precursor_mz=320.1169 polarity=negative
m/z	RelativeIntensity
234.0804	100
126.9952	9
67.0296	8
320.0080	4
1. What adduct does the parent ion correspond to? [M-H]-
2. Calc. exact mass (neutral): 321.1244
3. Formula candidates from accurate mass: C16H20ClN3O2 (-0.7 ppm), C7H22ClFN7O2P (-1.1 ppm), C9H20ClN9S (-2.8 ppm), C11H23ClF3N3S (-3.6 ppm), C13H21ClFN3O3 (-4.3 ppm); 21 CHNOPSFCl formulas within 5 ppm
4. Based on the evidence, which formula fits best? C16H20ClN3O2
5. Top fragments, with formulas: 126.9952 C6H4ClO-, 67.0296 C3H3N2-
6. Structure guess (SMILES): CC(C)(Oc1ccc(Cl)cc1)C(=O)NCCCn1ccnc1
7. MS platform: Orbitrap ID-X
8. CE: NCE 20
